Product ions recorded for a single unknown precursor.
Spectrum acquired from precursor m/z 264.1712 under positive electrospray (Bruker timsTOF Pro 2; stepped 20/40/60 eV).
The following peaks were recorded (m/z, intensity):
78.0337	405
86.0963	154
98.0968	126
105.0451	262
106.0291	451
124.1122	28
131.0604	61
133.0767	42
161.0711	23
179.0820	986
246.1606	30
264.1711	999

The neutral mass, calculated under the [M+H]+ assumption, is 264.1712 - 1.0073 = 263.1639 Da.
Formula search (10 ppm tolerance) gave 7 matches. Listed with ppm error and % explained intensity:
C7H21N9S -0.5 ppm, 49%
C14H21N3O2 +2.1 ppm, 100%
C11H22FN3O3 -2.3 ppm, 13%
C9H22ClN7 +5.3 ppm, 69%
C7H18FN9O +7.9 ppm, 16%
Only C14H21N3O2 explains m/z 246.1606, assigning it to C14H20N3O+; C9H22ClN7 does not.
In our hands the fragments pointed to C14H21N3O2: +2.1 ppm, RDBE 6.
So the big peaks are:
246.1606 C14H20N3O+, loss of water (H2O)
179.0820 C9H11N2O2+, loss of piperidine (C5H11N)
133.0767 C8H9N2+, loss of C6H13NO2
131.0604 C8H7N2+, loss of C6H15NO2
106.0291 C6H4NO+, loss of C8H18N2O
105.0451 C6H5N2+, loss of C8H17NO2
98.0968 C6H12N+, loss of C8H10N2O2
86.0963 C5H12N+, loss of C9H10N2O2
78.0337 C5H4N+, loss of C9H18N2O2
Cleaved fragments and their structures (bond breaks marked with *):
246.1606 *CC(CN1CCCCC1)NC(=O)c1ccncc1
179.0820 *CC(CO)NC(=O)c1ccncc1
106.0291 *C(=O)c1ccncc1
98.0968 *CN1CCCCC1
The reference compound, C(O)C(CN1CCCCC1)NC(=O)c1ccncc1, has the formula C14H21N3O2.
